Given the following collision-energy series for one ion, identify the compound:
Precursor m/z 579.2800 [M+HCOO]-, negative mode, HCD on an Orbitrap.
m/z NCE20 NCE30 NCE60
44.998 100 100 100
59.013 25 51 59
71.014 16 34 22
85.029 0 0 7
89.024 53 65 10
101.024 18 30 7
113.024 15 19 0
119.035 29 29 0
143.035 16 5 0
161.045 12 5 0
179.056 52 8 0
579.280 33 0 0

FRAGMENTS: 179.056 C6H11O6-; 161.045 C6H9O5-; 143.035 C6H7O4-; 119.035 C4H7O4-; 113.024 C5H5O3-; 101.024 C4H5O3-; 89.024 C3H5O3-; 71.014 C3H3O2-
FORMULA: C29H42O9
SMILES: C1=C2CC(OC3OC(CO)C(O)C(O)C3O)CCC2(C)C2CCC3(C)C(C4=CC(=O)OC4)CCC3(O)C2C1
